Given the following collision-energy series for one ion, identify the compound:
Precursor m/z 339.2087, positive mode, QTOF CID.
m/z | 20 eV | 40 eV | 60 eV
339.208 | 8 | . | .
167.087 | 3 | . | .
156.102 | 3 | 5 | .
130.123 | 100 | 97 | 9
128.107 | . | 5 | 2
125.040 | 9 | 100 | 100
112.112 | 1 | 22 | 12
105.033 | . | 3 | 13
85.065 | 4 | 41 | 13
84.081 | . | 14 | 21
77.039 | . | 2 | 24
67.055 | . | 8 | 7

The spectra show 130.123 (C7H16NO+) as the strongest signal at low energy, with 125.040 (C7H6FO+) taking its place at high energy.
- Adduct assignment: [M+H]+
- Which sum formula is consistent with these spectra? C18H27FN2O3
- Compound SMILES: CCN(CC1CCCO1)C(=O)NCc1ccc(OC(C)C)c(F)c1
